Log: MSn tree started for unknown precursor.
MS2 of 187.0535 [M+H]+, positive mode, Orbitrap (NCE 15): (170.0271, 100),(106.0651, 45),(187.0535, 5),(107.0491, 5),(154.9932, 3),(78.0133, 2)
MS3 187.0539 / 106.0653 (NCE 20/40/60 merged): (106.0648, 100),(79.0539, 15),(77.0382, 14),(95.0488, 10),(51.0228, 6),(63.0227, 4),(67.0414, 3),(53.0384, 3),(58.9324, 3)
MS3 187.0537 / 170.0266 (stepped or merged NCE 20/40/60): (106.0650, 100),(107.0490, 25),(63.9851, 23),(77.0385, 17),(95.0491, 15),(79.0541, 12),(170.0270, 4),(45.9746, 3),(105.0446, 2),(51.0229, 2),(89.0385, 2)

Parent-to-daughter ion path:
C7H11N2O2S+, minus H3NO2S gives C7H8N+
C7H11N2O2S+, minus H3N gives C7H8NO2S+
FORMULA	C7H10N2O2S
NAME	mafenide
SMILES	NCc1ccc(S(N)(=O)=O)cc1
